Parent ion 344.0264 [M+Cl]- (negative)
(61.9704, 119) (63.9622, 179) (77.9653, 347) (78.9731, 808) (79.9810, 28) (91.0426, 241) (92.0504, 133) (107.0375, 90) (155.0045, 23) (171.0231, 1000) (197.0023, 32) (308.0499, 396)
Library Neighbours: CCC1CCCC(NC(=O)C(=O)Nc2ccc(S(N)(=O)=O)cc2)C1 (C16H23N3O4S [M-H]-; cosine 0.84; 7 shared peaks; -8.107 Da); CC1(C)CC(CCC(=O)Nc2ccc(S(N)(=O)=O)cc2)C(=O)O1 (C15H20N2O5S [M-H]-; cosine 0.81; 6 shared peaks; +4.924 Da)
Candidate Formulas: C8H15N5O4S2 (+1.5 ppm), C10H16ClF4NOS (-2.4 ppm), C13H12FN3O3S (-4.3 ppm); 32 CHNOPSFCl formulas within 5 ppm
Formula: C13H12FN3O3S
Neutral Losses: ClH (hydrogen chloride) to 308.0499
Class: Benzene and substituted derivatives / Benzenesulfonamides
Smiles: NS(=O)(=O)c1ccc(NC(=O)Nc2ccc(F)cc2)cc1
Instrument: Orbitrap ID-X, MSn scans merged into one pseudo-MS2
Collision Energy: stepped or merged NCE 15/20/40/60
